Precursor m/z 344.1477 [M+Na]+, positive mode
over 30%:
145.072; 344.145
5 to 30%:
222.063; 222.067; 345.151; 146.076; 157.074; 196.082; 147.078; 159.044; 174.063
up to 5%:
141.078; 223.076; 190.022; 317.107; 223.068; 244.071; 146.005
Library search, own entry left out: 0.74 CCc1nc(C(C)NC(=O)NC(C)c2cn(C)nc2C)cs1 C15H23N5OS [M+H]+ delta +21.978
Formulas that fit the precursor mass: C18H27NS2 (0.0 ppm), C18H19N5O (-1.5 ppm), C12H24ClF4N3 (-3.1 ppm), C11H24N5O4P (+5.9 ppm), C14H27NO5S (-7.8 ppm); 24 CHNOPSFCl formulas within 10 ppm
Give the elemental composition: C18H19N5O
Formula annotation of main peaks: 222.063 C11H9N3NaO+, 196.082 C10H11N3Na+, 174.063 C7H9N3NaO+, 145.072 C7H10N2Na+
Count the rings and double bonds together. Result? 12
Canonical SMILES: Cc1cccnc1CNC(=O)NCc1ccccc1-n1cccn1
Which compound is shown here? 3-[(3-methylpyridin-2-yl)methyl]-1-{[2-(1H-pyrazol-1-yl)phenyl]methyl}urea
Instrument: Bruker timsTOF Pro 2
CE: 20/40/60 eV combined
Collision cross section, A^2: 176.6
